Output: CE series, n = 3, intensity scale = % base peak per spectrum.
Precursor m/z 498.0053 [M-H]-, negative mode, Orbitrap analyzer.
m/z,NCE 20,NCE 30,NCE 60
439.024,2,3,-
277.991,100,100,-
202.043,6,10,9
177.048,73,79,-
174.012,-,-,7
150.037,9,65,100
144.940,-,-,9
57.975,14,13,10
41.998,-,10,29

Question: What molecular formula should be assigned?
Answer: C21H18BrN5OS2
Question: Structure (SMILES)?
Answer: N#Cc1c(NC(=S)NC(=O)c2ccc(Cn3cc(Br)cn3)cc2)sc2c1CCCC2
